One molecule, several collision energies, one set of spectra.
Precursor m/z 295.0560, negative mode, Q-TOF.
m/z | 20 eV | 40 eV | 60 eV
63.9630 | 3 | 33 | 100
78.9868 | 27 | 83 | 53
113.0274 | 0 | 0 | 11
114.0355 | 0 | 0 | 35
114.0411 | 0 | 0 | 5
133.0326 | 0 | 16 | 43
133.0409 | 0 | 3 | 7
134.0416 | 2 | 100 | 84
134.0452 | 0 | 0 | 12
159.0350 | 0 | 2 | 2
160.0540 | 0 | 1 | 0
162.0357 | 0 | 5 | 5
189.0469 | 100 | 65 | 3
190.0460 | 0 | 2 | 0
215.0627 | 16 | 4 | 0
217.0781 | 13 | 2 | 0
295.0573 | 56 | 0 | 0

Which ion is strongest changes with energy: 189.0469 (C10H6FN2O-) at the low end, 63.9630 (O2S-) at the high end.
Adduct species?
[M-H]-
Empirical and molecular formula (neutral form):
C13H13FN2O3S
Please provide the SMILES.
CS(=O)(=O)C1CN(C(=O)c2cc3c(F)cccc3[nH]2)C1
Annotated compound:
4-fluoro-2-(3-methanesulfonylazetidine-1-carbonyl)-1H-indole
